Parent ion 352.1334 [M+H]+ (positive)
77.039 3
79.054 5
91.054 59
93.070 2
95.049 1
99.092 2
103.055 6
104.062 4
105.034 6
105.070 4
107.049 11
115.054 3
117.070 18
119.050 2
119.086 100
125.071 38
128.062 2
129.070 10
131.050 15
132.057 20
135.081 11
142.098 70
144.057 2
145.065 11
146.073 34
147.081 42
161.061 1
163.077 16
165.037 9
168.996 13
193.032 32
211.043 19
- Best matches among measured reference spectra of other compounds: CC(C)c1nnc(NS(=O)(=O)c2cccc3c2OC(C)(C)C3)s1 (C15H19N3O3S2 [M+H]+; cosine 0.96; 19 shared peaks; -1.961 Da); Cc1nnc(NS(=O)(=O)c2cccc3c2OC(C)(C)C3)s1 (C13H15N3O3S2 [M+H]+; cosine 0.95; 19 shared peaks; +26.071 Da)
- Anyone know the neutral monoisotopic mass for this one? 351.1253
- What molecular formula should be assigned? C16H21N3O4S
- Determine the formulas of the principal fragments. 211.043 C10H11O3S+, 193.032 C10H9O2S+, 147.081 C10H11O+, 142.098 C6H12N3O+, 125.071 C6H9N2O+, 119.086 C9H11+, 117.070 C9H9+, 91.054 C7H7+
- What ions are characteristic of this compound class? 91.054 = benzyl/tropylium
- Structural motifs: sulfonamide, benzene ring
- Connectivity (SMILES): CC(C)Cc1nnc(NS(=O)(=O)c2cccc3c2OC(C)(C)C3)o1
- Name: 2,2-dimethyl-N-[5-(2-methylpropyl)-1,3,4-oxadiazol-2-yl]-2,3-dihydro-1-benzofuran-7-sulfonamide
- MS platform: Bruker timsTOF Pro 2
- Energy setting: 40 eV
- CCS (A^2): 180.4
